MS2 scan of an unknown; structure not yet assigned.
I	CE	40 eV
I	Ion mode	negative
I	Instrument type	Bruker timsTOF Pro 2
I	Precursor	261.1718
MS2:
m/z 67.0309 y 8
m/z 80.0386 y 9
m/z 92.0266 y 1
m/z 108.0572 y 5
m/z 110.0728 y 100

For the [M-H]- case the neutral comes to 261.1718 + 1.0073 = 262.1791 Da.
8 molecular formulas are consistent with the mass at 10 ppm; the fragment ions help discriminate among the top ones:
C14H22N4O -1.1 ppm, 100%
C7H19FN10 +4.8 ppm, 99%
C11H23FN4O2 -5.4 ppm, 96%
C12H27N2O2P -7.4 ppm, 100%
Coverage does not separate C14H22N4O from C12H27N2O2P; the formula is C14H22N4O (-1.1 ppm, RDBE 6).
Key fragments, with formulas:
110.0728 C5H8N3-, loss of C9H13NO
108.0572 C5H6N3-, loss of C9H15NO
80.0386 C4H4N2-, loss of C10H17N2O
67.0309 C3H3N2-, loss of C11H18N2O
For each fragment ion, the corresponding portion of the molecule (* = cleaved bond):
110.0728 *N(C)Cc1cc[nH]n1
108.0572 *N(C)Cc1cc[nH]n1
80.0386 *Cc1cc[nH]n1
67.0309 *c1cc[nH]n1
Note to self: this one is C1CC1C1(CNC(=O)N(C)Cc2cc[nH]n2)CCC1, C14H22N4O.
